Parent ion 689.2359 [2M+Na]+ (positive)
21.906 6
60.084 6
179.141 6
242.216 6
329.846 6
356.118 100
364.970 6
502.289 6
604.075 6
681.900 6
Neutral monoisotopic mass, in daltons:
333.1244
Candidate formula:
C17H20ClN3O2
What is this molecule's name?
(2R,3R)-N-[(2-chlorophenyl)methyl]-N-methyl-2-(1-methyl-1H-imidazol-2-yl)oxolane-3-carboxamide
Output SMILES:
CN(Cc1ccccc1Cl)C(=O)C1CCOC1c1nccn1C
Instrument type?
Bruker timsTOF Pro 2
Collision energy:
60 eV
CCS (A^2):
253.0
